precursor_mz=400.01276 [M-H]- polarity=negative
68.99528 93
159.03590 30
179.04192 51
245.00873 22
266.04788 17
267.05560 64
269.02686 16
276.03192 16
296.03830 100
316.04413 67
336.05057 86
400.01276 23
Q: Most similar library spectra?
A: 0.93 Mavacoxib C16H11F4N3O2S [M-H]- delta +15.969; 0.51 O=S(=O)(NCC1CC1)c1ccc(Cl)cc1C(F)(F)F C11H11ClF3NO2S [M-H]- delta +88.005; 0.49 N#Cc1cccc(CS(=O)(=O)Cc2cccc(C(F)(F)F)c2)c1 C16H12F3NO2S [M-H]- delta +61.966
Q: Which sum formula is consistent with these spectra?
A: C16H11ClF3N3O2S
Q: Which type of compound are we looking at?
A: Pyrazoles
Q: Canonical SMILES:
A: NS(=O)(=O)c1ccc(-n2nc(C(F)(F)F)cc2-c2ccc(Cl)cc2)cc1
Q: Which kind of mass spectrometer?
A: Orbitrap ID-X
Q: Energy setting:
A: 45% (normalized)
